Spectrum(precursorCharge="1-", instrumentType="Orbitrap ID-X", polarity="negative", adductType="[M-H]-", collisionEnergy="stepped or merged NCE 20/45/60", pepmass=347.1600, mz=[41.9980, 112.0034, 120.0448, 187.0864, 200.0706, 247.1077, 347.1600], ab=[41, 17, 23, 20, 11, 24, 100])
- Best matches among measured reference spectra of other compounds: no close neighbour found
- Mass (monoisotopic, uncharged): 348.1685
- Candidate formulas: C18H27ClF2O2 (+1.5 ppm), C21H29ClS (-1.6 ppm), C18H24N2O5 (-3.6 ppm), C21H26ClFO (+4.8 ppm); 30 CHNOPSFCl formulas within 5 ppm
- Molecular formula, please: C18H24N2O5
- Structure, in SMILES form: COC(=O)C1CC(NC(=O)c2ccccc2)CN1C(=O)OC(C)(C)C
